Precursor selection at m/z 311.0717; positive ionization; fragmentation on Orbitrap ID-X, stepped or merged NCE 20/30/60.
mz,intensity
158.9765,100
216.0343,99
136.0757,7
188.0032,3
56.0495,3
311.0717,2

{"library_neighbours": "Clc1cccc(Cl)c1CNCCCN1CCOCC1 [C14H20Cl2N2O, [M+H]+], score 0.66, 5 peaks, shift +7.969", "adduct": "[M+H]+", "formula": "C15H16Cl2N2O", "fragments": "216.0343 C10H12Cl2N+; 188.0032 C8H8Cl2N+; 158.9765 C7H5Cl2+; 136.0757 C8H10NO+", "smiles": "Clc1cccc(CNCCCOc2ccccn2)c1Cl"}
